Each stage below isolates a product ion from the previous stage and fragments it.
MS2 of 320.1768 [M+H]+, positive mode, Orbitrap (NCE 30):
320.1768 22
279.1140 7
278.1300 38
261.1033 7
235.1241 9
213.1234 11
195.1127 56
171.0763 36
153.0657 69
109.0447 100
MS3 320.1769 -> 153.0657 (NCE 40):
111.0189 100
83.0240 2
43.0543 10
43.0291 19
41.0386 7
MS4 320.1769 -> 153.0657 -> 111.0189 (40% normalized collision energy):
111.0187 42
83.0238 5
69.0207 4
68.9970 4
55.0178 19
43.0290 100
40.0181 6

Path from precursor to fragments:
C17H23FN3O2+ -(C10H14FN)-> C7H9N2O2+ -(C3H6)-> C4H3N2O2+
{"formula": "C17H22FN3O2", "smiles": "CCCOc1nn(CCC)cc1C(=O)NCc1ccc(F)cc1"}
